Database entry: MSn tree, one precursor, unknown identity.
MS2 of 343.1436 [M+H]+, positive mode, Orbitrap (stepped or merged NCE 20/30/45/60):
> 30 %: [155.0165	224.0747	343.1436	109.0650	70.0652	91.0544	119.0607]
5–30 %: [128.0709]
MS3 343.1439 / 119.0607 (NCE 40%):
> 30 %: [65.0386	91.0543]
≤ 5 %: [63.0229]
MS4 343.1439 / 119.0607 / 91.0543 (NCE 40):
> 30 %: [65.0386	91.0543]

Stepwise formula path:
C14H23N4O4S+, minus C7H16N2O4S gives C7H7N2+, minus N2 gives C7H7+
1. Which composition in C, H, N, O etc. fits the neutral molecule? C14H22N4O4S
2. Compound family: Organic acids and derivatives > Carboxylic acids and derivatives > Amino acids, peptides, and analogues
3. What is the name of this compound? Tame
4. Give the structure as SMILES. COC(=O)C(CCCN=C(N)N)NS(=O)(=O)c1ccc(C)cc1
